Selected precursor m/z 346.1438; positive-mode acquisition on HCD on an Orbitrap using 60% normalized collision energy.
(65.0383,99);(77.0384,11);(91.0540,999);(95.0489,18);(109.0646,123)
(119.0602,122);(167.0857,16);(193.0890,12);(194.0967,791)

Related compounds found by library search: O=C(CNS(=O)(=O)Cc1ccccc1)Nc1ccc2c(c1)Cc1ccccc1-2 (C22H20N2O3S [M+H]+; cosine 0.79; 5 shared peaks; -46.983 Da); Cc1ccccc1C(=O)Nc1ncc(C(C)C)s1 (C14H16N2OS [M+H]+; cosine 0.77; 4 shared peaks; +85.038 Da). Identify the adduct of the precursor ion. [M+H]+. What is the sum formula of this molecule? C22H19NO3. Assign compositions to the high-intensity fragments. 194.0967 C14H12N+, 109.0646 C7H9O+, 91.0540 C7H7+, 65.0383 C5H5+. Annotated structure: c1cc(C)ccc1N=C(Oc1ccccc1C(=O)OC)c1ccccc1.
